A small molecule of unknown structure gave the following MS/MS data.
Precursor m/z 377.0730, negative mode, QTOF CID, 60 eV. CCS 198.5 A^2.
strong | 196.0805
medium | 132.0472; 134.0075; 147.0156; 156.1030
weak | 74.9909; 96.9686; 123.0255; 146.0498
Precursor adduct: [M-H]-. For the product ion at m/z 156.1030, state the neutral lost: C10H4ClNOS. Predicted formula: C18H19ClN2O3S. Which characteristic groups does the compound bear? carboxylic acid; amide; benzene ring; piperidine; thiazole; aryl chloride. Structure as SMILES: O=C(O)CCC1CCCN(C(=O)c2csc(-c3ccccc3Cl)n2)C1. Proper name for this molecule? 3-{1-[2-(2-chlorophenyl)-1,3-thiazole-4-carbonyl]piperidin-3-yl}propanoic acid.
